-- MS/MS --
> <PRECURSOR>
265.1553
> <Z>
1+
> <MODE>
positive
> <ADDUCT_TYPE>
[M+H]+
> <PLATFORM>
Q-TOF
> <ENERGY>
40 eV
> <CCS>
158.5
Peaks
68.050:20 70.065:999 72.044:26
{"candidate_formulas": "C14H20N2O3 (+2.4 ppm), C12H22F2N2S (+3.2 ppm), C12H25O4P (-3.9 ppm), C12H17FN6 (-7.0 ppm); 12 CHNOPSFCl formulas within 10 ppm", "formula": "C14H20N2O3", "fragments": "70.065 C4H8N+", "diagnostic_ions": "70.065 = pyrrolinium (proline/pyrrolidine immonium)", "smiles": "COc1ccccc1OCCNC(=O)C1CCCN1"}
